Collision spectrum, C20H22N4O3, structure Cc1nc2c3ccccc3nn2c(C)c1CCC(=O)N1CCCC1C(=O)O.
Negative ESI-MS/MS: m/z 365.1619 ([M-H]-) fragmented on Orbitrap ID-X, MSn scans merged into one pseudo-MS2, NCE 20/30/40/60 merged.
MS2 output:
[mz 114.0560 intensity 100 | mz 153.0584 intensity 4 | mz 156.0569 intensity 2 | mz 196.0879 intensity 22 | mz 250.0986 intensity 14 | mz 321.1718 intensity 6 | mz 365.1616 intensity 20]
